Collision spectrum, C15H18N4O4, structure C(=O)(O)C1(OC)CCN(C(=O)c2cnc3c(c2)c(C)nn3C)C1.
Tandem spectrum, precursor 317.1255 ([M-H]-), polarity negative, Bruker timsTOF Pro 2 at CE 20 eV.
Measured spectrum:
**BIG PEAKS (over 30%)** 273.135	317.125
**MID-SIZE PEAKS (5 to 30%)** 146.072	189.078
**SMALL PEAKS (up to 5%)** 241.108
CCS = 190.4
